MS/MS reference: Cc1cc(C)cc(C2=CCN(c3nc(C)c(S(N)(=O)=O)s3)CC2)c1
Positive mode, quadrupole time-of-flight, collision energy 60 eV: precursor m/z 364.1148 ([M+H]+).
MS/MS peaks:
70.9961		5
71.9913		3
84.9989		6
98.0070		21
99.0145		8
100.0221		4
125.0176		26
126.0254		24
127.0328		8
161.9687		4
178.9955		7
206.0058		100
